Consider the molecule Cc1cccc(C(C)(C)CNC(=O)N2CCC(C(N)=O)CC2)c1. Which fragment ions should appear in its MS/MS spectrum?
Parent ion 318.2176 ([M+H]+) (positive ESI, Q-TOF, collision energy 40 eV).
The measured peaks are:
```
112.076	100
84.082	28
105.071	10
110.061	9
127.087	9
129.103	9
94.066	5
```
CCS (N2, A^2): 175.9
